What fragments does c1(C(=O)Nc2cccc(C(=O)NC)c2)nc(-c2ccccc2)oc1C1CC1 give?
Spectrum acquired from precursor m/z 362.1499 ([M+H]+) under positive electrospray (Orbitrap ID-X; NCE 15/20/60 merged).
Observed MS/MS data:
53.0386 8
103.0541 24
104.0494 32 C7H6N+
120.0444 6 C7H6NO+
129.0698 10
133.0761 7 C8H9N2+
156.0806 6 C11H10N+
184.0756 58 C12H10NO+
212.0709 10 C13H10NO2+
230.0814 100
331.1081 11 C20H15N2O3+
362.1500 10 C21H20N3O3+
